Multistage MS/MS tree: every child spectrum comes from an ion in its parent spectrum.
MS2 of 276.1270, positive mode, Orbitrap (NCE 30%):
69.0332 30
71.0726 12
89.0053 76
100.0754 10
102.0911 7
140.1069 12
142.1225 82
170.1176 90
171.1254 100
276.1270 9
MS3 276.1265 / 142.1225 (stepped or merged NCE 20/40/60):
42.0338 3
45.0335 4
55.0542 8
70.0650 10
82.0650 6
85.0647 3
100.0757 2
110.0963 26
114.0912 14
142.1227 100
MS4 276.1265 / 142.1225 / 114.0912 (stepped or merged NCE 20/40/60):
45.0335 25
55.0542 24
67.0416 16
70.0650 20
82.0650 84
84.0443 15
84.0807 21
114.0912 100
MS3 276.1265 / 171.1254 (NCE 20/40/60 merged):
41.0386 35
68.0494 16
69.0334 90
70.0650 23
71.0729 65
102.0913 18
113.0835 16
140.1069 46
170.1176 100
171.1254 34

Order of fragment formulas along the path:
C12H22NO4S+, minus C4H6O3S gives C8H16NO+, minus C2H4 gives C6H12NO+
C12H22NO4S+, minus C3H5O2S gives C9H17NO2+
Q: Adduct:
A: [M+H]+
Q: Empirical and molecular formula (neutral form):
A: C12H21NO4S
Q: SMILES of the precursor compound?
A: COC1CCN(C(=O)C(C)(C)S(=O)(=O)C2CC2)C1
